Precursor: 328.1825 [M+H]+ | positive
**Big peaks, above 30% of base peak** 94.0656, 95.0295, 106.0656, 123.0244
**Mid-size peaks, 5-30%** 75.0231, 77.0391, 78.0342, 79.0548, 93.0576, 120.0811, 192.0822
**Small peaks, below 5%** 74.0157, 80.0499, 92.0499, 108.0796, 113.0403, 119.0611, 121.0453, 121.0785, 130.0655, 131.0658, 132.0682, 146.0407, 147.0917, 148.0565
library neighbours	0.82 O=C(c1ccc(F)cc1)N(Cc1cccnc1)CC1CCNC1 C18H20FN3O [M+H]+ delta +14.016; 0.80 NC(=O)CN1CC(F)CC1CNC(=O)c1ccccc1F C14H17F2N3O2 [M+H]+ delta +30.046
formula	C19H22FN3O
smiles	Cc1cnccc1CN1CCCN(C(=O)c2cccc(F)c2)CC1
instrument	Bruker timsTOF Pro 2
collision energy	60 eV
ccs	181.6
